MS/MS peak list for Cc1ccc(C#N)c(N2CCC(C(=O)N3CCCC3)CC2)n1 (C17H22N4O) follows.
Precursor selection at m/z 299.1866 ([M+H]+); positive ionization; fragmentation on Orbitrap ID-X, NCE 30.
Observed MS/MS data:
strong (>30%): 146.071 [C8H8N3+] 200.118 [C12H14N3+] 228.113 [C13H14N3O+]
medium (5-30%): 72.080 [C4H10N+] 299.187 [C17H23N4O+]
weak (<5%): 166.122 [C10H16NO+]
